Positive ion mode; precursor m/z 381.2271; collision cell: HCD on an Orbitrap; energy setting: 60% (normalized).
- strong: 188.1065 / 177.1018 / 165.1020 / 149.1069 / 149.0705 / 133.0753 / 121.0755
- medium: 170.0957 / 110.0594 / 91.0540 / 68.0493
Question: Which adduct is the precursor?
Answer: [M+H]+
Question: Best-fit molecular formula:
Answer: C22H28N4O2
Question: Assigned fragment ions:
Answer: 188.1065 C12H14NO+; 177.1018 C10H13N2O+; 149.1069 C9H13N2+; 149.0705 C8H9N2O+; 121.0755 C7H9N2+
Question: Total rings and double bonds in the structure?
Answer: 11
Question: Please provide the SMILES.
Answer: O=C(NCc1cccnc1N1CCOCC1)N1CCCC1Cc1ccccc1
